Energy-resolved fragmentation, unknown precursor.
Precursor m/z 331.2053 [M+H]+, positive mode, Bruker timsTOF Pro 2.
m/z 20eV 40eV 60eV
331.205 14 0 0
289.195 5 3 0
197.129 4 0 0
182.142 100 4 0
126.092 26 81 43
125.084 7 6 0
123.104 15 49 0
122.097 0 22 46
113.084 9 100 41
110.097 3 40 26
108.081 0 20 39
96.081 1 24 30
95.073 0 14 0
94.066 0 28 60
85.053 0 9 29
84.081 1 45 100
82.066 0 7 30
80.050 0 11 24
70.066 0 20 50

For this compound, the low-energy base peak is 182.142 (C10H18N2O+) and the high-energy base peak is 84.081 (C5H10N+).
State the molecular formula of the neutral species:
C16H30N2O3S
Which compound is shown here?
N-cyclopropyl-N-{[1-(3,3-dimethylbutanesulfonyl)pyrrolidin-2-yl]methyl}acetamide
Report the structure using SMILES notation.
CC(=O)N(CC1CCCN1S(=O)(=O)CCC(C)(C)C)C1CC1
